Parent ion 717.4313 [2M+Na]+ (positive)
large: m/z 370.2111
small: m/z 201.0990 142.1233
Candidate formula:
C19H29N3O3
Main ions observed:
370.2111 C19H29N3NaO3+
Proposed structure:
N(C)C(=O)c1cccc(CCNC(=O)NCC2CC(C)OC(C)C2)c1
Which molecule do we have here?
3-[2-({[(2,6-dimethyloxan-4-yl)methyl]carbamoyl}amino)ethyl]-N-methylbenzamide
Which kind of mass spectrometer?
Bruker timsTOF Pro 2
CE:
60 eV
CCS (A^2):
262.5
